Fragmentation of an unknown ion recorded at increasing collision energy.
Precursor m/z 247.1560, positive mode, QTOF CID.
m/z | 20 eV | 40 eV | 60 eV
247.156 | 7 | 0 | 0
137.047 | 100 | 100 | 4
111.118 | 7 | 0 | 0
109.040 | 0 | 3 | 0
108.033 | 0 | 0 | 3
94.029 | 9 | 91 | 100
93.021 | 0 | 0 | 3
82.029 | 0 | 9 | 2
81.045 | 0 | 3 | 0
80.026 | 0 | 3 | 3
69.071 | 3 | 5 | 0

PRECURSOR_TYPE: [M+H]+. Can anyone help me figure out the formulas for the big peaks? 137.047 C5H5N4O+. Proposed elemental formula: C13H18N4O. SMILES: c1coc(-c2nnn(CC3CCCCCC3)n2)c1. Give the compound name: 2-(cycloheptylmethyl)-5-(furan-2-yl)-2H-1,2,3,4-tetrazole.
